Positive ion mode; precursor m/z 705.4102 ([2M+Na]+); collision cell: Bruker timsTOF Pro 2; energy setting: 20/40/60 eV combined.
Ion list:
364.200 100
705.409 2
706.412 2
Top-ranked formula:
C20H27N3O2
Formula, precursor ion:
C40H54N6NaO4+
Which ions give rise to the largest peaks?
364.200 C20H27N3NaO2+
Sum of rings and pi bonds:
9
